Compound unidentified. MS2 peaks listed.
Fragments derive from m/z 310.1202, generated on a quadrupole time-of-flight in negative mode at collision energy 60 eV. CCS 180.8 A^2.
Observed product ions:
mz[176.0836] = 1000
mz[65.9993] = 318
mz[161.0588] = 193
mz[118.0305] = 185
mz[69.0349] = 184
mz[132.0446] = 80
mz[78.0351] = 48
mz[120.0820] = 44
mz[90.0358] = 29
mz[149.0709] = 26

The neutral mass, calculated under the [M-H]- assumption, is 310.1202 + 1.0073 = 311.1275 Da.
Q: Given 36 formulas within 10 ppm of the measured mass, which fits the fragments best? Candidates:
C10H17N9OS -0.6 ppm, 100%
C17H17N3O3 +1.6 ppm, 100%
C14H18FN3O4 -2.1 ppm, 100%
Tied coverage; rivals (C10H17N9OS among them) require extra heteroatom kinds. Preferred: C17H17N3O3, +1.6 ppm, RDBE 11.
Key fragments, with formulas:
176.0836 C9H10N3O-, loss of C8H6O2
132.0446 C8H6NO-, loss of C9H10N2O2
Answer: 3-[(5-cyano-3,4-diethyl-6-oxo-1,6-dihydropyridazin-1-yl)methyl]benzoic acid; C17H17N3O3; CCc1nn(Cc2cccc(C(=O)O)c2)c(=O)c(C#N)c1CC
